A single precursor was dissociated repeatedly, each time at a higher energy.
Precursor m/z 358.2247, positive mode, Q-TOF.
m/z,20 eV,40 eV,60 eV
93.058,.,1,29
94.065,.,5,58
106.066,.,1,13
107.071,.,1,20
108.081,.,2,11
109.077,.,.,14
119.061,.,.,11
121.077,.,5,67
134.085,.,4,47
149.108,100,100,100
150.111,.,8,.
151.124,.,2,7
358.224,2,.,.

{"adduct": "[M+H]+", "fragments": "149.108 C9H13N2+; 134.085 C8H10N2+; 121.077 C7H9N2+; 119.061 C7H7N2+; 109.077 C6H9N2+; 108.081 C7H10N+; 106.066 C7H8N+; 94.065 C6H8N+", "formula": "C19H27N5O2", "smiles": "CCN(C)c1ccc(CN2CCC(C(=O)Nc3cc(C)on3)CC2)cn1"}
